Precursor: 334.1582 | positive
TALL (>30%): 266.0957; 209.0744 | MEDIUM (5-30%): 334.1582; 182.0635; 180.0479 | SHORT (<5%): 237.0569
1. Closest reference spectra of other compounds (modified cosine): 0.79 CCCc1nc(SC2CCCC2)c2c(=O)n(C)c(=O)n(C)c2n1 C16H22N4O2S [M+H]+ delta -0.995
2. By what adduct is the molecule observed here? [M+H]+
3. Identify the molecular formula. C17H23N3O2S
4. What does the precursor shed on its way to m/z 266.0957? C5H8
5. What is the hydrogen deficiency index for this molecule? 8
6. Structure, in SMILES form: CCCc1cnc2c(c1SC1CCCC1)c(=O)n(C)c(=O)n2C
7. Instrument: Orbitrap ID-X
8. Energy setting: stepped or merged NCE 20/30/60
